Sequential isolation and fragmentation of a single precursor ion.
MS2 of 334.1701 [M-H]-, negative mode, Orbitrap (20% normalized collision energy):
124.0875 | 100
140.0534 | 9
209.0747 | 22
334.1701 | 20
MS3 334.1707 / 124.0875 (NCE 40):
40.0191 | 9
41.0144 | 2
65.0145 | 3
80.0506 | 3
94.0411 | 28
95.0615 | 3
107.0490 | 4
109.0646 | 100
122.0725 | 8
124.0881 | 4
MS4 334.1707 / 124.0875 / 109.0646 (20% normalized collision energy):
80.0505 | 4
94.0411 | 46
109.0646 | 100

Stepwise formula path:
C16H24N5OS-, minus C10H14N2OS gives C6H10N3-, minus CH3 gives C5H7N3-
formula	C16H25N5OS
smiles	CCc1cc(NC(=O)NC(C)c2nc(C(C)(C)C)cs2)n(C)n1
